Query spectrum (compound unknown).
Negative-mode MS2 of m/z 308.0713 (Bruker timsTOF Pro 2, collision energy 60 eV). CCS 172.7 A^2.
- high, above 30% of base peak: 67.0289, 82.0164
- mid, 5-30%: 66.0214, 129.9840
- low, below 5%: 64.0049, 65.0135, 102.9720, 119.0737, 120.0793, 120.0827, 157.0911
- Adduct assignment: [M-H]-
- What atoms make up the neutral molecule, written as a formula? C13H15N3O4S
- 2D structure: COC(=O)c1cc(NS(=O)(=O)c2cn[nH]c2)cc(C)c1C
